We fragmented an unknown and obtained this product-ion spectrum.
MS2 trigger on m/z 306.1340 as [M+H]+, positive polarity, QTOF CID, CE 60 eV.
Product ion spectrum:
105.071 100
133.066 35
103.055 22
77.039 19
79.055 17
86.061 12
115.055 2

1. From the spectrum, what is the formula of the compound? C16H19NO5
2. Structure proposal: O=C(O)CC1COCCN1C(=O)C1CCOc2ccccc21
